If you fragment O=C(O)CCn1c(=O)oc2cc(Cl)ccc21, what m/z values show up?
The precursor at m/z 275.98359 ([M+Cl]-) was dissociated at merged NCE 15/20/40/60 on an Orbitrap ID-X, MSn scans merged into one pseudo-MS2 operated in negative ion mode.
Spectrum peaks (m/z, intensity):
#mz  RA [%]  annotation
76.01914  3.5
130.06570  10.1
132.00885  11.5  C7H2NO2-
167.98546  100.0  C7H3ClNO2-
240.00727  22.8  C10H7ClNO4-
